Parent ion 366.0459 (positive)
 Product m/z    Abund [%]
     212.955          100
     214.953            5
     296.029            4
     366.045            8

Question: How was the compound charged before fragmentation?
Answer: [M+H]+
Question: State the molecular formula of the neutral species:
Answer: C15H16BrN3O3
Question: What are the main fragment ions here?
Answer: 296.029 C13H15BrNO2+, 212.955 C8H6BrO2+
Question: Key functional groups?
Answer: amide, methoxy, benzene ring, piperidine, aryl bromide
Question: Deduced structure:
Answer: COc1ccc(C(=O)N2CCCCC2c2ncon2)cc1Br
Question: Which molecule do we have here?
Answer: 1-(3-bromo-4-methoxybenzoyl)-2-(1,2,4-oxadiazol-3-yl)piperidine
Question: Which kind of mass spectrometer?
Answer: Bruker timsTOF Pro 2
Question: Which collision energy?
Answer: 20 eV
Question: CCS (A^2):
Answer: 174.3
